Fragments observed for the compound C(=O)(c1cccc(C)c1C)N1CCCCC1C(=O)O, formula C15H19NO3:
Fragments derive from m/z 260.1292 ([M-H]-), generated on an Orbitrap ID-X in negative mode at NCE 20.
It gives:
105.0710 3 = C8H9-
110.0611 2 = C6H8NO-
200.1077 11 = C13H14NO-
214.1234 7 = C14H16NO-
216.1389 24 = C14H18NO-
260.1285 100 = C15H18NO3-
